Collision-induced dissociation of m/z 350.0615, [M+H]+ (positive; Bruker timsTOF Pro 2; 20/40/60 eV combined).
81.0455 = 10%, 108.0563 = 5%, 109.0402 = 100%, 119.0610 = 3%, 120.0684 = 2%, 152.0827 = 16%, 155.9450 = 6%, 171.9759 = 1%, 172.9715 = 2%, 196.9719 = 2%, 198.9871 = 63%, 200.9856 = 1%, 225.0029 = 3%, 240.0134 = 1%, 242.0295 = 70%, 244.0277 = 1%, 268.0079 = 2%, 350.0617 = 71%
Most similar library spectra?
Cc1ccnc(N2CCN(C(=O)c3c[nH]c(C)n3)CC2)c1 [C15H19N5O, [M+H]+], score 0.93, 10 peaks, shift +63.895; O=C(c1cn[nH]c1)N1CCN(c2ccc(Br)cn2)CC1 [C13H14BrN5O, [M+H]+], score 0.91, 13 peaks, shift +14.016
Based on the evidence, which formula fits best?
C14H16BrN5O
Which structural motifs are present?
amide, pyridine, piperazine, imidazole, aryl bromide
Structure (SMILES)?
Cc1nc(C(=O)N2CCN(c3ccc(Br)cn3)CC2)c[nH]1
